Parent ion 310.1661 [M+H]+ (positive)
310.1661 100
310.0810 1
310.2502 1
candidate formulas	C9H20F5N5O (+0.1 ppm), C17H19N5O (-0.4 ppm), C14H28FNOS2 (-2.6 ppm), C12H19F4N5 (+3.8 ppm), C14H25F2NO2S (+4.6 ppm); 11 CHNOPSFCl formulas within 5 ppm
formula	C17H19N5O
instrument	Orbitrap ID-X
collision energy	20% (normalized)
